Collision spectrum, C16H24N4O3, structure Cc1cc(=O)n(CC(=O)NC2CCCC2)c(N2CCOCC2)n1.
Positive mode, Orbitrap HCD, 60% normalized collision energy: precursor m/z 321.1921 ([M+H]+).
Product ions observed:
#ProductMz;Abundance;annotation
196.1076;100;C9H14N3O2+
152.0814;45;C7H10N3O+
178.0972;16;C9H12N3O+
84.0439;9;C4H6NO+
58.0284;9;C2H4NO+
109.0392;6;C5H5N2O+
98.0960;4;C6H12N+
44.0493;4;C2H6N+
110.0595;4;C6H8NO+
84.0803;3;C5H10N+
69.0695;3;C5H9+
67.0538;3;C5H7+
